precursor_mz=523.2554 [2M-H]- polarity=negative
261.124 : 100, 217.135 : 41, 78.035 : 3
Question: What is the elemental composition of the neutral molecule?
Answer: C14H18N2O3
Question: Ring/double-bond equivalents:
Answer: 7
Question: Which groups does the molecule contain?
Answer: carboxylic acid; amide; pyridine; piperidine
Question: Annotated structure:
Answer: O=C(O)CCC1CCCCN1C(=O)c1ccncc1
Question: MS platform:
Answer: Bruker timsTOF Pro 2
Question: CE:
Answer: 40 eV
Question: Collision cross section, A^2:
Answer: 223.9
